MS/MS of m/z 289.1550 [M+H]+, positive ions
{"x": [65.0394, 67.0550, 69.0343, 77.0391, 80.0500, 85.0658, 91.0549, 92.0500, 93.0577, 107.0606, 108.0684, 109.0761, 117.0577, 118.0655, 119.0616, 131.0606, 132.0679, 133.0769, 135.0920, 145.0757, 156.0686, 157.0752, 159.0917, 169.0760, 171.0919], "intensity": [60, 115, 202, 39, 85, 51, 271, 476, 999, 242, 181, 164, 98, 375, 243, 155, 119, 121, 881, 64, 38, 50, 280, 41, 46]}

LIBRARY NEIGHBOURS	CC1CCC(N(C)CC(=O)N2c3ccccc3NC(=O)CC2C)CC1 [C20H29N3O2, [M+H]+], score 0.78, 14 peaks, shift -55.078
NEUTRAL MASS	288.1474
CANDIDATE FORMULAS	C7H22FN6O3P (+0.8 ppm), C16H20N2O3 (+1.1 ppm), C14H25O4P (-4.6 ppm), C10H22F2N2O5 (-6.8 ppm), C14H17FN6 (-7.5 ppm); 20 CHNOPSFCl formulas within 10 ppm
FORMULA	C16H20N2O3
SMILES	O1CCCC(C(=O)N2c3ccccc3NC(=O)CC2C)C1
INSTRUMENT	Bruker timsTOF Pro 2
COLLISION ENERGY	60 eV
CCS	163.8
